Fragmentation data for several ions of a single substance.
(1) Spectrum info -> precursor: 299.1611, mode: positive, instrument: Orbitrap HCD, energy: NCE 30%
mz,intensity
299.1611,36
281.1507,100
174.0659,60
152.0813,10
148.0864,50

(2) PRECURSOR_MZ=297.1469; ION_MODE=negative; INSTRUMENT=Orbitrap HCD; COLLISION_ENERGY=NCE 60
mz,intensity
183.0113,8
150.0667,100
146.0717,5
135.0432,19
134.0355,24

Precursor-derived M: 298.1538 from 299.1611 as [M+H]+; 298.1542 from 297.1469 as [M-H]-.
FORMULA	C15H18N6O
FRAGMENTS	from the [M+H]+ precursor, 281.1507 C15H17N6+; 174.0659 C9H8N3O+; 152.0813 C7H10N3O+; 148.0864 C8H10N3+
SMILES	Cc1nn(C)c2ncc(C(=O)Nc3cc(C(C)C)[nH]n3)cc12
